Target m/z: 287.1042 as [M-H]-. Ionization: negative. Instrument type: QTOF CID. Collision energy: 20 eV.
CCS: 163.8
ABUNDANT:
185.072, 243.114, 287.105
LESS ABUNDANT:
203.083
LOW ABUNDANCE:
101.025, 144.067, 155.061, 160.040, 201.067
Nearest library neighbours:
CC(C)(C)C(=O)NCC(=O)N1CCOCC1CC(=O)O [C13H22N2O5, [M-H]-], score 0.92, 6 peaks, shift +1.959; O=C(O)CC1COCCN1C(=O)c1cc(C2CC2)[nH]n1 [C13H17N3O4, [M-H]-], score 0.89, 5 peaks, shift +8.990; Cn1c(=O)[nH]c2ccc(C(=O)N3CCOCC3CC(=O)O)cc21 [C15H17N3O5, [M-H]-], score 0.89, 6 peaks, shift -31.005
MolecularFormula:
C15H16N2O4
Formula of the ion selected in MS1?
C15H15N2O4-
Fragmentation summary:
243.114 C14H15N2O2-; 203.083 C11H11N2O2-; 185.072 C11H9N2O-
Structure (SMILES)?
O=C(O)CC1COCCN1C(=O)c1cccc2[nH]ccc12
